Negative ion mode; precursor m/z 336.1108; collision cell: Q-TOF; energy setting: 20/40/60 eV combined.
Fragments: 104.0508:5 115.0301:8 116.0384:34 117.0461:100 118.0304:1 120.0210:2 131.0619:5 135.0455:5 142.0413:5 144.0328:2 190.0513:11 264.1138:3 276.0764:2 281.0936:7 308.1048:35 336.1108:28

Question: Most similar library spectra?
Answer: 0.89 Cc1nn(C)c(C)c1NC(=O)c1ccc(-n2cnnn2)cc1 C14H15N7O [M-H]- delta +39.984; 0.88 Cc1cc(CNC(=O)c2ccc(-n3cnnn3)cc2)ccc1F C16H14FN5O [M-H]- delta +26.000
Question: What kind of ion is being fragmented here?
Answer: [M-H]-
Question: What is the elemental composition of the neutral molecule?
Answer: C17H15N5O3
Question: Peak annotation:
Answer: 190.0513 C10H8NO3-; 135.0455 C8H7O2-; 104.0508 C7H6N-
Question: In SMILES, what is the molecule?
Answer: COC(=O)c1ccc(CNC(=O)c2ccc(-n3cnnn3)cc2)cc1
